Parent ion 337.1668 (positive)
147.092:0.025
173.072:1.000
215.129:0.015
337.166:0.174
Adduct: [M+H]+
Neutral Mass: 336.1586
Candidate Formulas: C16H21FN4O3 (-0.7 ppm), C19H20N4O2 (+2.7 ppm), C14H21ClN8 (+5.2 ppm), C15H26ClFN2O3 (-6.2 ppm), C18H24O6 (+6.6 ppm); 43 CHNOPSFCl formulas within 10 ppm
Formula: C19H20N4O2
Fragments: 173.072 C10H9N2O+
Smiles: c1cc(C(=O)NCCNC(=O)c2ccccc2)cc2nc(C)n(C)c12
Instrument: Bruker timsTOF Pro 2
Collision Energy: 20 eV
Ccs: 189.9
